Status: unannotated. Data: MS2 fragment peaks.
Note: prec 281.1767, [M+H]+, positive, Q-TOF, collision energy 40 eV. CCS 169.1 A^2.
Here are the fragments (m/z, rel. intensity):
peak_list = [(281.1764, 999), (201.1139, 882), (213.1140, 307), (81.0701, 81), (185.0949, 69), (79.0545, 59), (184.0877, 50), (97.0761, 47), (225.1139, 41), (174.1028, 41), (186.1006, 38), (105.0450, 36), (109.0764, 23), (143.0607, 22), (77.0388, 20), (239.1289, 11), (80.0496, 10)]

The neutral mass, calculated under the [M+H]+ assumption, is 281.1767 - 1.0073 = 280.1694 Da.
10 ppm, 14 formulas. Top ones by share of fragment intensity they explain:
C17H20N4 +2.2 ppm, 97%
C13H25FO5 +2.9 ppm, 21%
C7H18F2N10 +3.7 ppm, 88%
Fragments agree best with C17H20N4, which has 10 rings plus double bonds and a +2.2 ppm error.
Explaining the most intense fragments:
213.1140 C12H13N4+, loss of C5H8
201.1139 C11H13N4+, loss of C6H8
185.0949 C11H11N3+, loss of C6H10N
81.0701 C6H9+, loss of C11H12N4
79.0545 C6H7+, loss of C11H14N4
The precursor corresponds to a C17H20N4 species with structure Cc1nc(-c2cccnc2)nc(N2CC3CCC2C3)c1C.
